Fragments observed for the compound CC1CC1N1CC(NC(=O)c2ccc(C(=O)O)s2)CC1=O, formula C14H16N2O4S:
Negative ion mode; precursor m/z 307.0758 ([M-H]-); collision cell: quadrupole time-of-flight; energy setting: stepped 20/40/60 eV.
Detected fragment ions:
strong (>30%): 263.0865
medium (5-30%): 82.9955 126.0026
